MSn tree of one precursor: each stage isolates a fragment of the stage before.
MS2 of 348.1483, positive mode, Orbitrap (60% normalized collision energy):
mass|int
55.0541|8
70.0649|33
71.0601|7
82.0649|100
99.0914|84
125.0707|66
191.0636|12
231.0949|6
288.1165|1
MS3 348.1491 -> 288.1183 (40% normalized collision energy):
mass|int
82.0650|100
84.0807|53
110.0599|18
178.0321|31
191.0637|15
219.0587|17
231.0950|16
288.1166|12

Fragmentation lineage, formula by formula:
C16H22N5O2S+ -(CH4N2O)-> C15H18N3OS+
ADDUCT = [M+H]+
FORMULA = C16H21N5O2S
NAME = 2-[3-(carbamoylamino)pyrrolidin-1-yl]-N-(3-cyano-4,5,6,7-tetrahydro-1-benzothiophen-2-yl)acetamide
SMILES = N#Cc1c(NC(=O)CN2CCC(NC(N)=O)C2)sc2c1CCCC2
